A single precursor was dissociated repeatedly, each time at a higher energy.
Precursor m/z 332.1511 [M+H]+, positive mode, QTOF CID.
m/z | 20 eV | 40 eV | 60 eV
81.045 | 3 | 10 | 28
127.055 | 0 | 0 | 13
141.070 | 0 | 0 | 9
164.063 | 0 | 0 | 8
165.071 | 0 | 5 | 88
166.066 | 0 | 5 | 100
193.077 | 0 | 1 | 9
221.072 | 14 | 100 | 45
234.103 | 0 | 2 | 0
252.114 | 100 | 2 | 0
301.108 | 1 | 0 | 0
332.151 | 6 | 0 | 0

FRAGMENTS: 252.114 C15H14N3O+; 221.072 C14H9N2O+; 127.055 C10H7+; 81.045 C4H5N2+
FORMULA: C19H17N5O
SMILES: CN(Cc1c[nH]cn1)C(=O)c1cc(-c2ccc3ccccc3c2)[nH]n1
